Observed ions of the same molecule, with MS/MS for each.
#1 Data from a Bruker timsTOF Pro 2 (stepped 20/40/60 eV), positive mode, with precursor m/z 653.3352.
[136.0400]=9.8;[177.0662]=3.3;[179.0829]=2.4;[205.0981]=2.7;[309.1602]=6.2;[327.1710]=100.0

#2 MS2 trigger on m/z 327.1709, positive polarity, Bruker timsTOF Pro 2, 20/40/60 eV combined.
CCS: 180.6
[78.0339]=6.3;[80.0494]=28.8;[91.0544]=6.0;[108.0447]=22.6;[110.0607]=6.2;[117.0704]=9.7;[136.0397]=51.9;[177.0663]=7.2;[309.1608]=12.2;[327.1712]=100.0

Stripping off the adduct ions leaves 326.1640 from 653.3352 as [2M+H]+, 326.1636 from 327.1709 as [M+H]+.
1. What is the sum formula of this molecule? C19H22N2O3
2. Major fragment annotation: from the [M+H]+ precursor, 309.1608 C19H21N2O2+; 136.0397 C7H6NO2+; 117.0704 C9H9+; 108.0447 C6H6NO+; 80.0494 C5H6N+
3. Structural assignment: N1(C(=O)c2ccn(C)c(=O)c2)CCC(c2ccccc2)C(CO)C1
4. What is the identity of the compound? 4-[(3R,4R)-3-(hydroxymethyl)-4-phenylpiperidine-1-carbonyl]-1-methyl-1,2-dihydropyridin-2-one
